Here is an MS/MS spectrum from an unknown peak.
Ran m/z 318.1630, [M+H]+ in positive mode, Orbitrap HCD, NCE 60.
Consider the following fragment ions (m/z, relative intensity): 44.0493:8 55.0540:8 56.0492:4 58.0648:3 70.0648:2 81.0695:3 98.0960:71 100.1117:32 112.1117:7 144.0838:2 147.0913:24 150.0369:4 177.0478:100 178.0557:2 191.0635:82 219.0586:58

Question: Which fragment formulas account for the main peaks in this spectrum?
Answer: 219.0586 C11H11N2OS+; 191.0635 C10H11N2S+; 177.0478 C9H9N2S+; 100.1117 C6H14N+; 98.0960 C6H12N+
Question: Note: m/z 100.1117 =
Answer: C6H14N+
Question: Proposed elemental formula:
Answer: C17H23N3OS
Question: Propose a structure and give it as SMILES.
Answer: c1c(C)c(C)cc2[nH]c(SCC(=O)N3CCCCCC3)nc12
